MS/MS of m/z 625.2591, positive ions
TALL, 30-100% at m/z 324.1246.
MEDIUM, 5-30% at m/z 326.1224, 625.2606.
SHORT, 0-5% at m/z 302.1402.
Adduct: [2M+Na]+
Neutral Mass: 301.1348
Formula: C14H23NO4S
Instrument: Bruker timsTOF Pro 2
Collision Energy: 20 eV
Ccs: 232.6
